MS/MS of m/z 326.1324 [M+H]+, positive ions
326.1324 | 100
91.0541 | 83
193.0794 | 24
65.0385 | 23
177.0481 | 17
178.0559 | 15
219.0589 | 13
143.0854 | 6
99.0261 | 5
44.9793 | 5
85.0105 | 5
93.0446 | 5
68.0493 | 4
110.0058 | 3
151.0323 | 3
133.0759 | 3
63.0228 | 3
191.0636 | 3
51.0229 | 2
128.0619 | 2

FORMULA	C18H19N3OS
PRECURSOR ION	C18H20N3OS+
FRAGMENTS	219.0589 C11H11N2OS+; 193.0794 C10H13N2S+; 178.0559 C9H10N2S+; 177.0481 C9H9N2S+; 151.0323 C7H7N2S+; 91.0541 C7H7+; 68.0493 C4H6N+
SMILES	CC(C)c1nc(-n2cccc2)sc1C(=O)NCc1ccccc1
NAME	N-BENZYL-4-(PROPAN-2-YL)-2-(1H-PYRROL-1-YL)-1,3-THIAZOLE-5-CARBOXAMIDE
INSTRUMENT	Orbitrap ID-X, MSn scans merged into one pseudo-MS2
COLLISION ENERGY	stepped or merged NCE 20/40/45/60
